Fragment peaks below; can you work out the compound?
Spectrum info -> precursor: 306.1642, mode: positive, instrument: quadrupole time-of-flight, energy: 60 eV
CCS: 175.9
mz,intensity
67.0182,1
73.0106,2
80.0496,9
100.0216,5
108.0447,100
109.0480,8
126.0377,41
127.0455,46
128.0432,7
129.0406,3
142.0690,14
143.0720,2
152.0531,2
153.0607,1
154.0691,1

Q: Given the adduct [M+H]+, what is the neutral mass? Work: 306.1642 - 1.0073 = 305.1569 Da.
Even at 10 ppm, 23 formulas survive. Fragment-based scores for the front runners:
C13H24FN3O2S -1.3 ppm, 92%
C16H23N3OS +2.4 ppm, 92%
C14H28NO2PS -3.0 ppm, 92%
Coverage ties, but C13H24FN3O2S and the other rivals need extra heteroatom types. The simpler C16H23N3OS is right (+2.4 ppm; RDBE 7).
Product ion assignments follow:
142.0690 C7H12NS+, loss of C9H12N2O
127.0455 C6H9NS+, loss of C10H15N2O
126.0377 C6H8NS+, loss of C10H16N2O
108.0447 C6H6NO+, loss of C10H18N2S
100.0216 C4H6NS+, loss of C12H18N2O
80.0496 C5H6N+, loss of C11H18N2OS
Note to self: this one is CC(C)c1nc(C)c(C(C)N(C)C(=O)c2cc[nH]c2C)s1, C16H23N3OS.
